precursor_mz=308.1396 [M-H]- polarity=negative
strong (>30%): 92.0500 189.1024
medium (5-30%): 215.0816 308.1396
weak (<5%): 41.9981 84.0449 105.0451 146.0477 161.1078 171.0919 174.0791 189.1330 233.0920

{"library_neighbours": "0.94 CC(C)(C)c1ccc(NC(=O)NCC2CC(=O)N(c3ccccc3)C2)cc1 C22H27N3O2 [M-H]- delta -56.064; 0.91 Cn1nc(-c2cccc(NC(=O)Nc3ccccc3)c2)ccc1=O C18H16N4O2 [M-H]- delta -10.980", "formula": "C18H19N3O2", "rdbe": "11", "smiles": "Cc1ccc(NC(=O)Nc2ccccc2)cc1N1CCCC1=O", "instrument": "Orbitrap ID-X", "collision_energy": "merged NCE 15/20/60"}
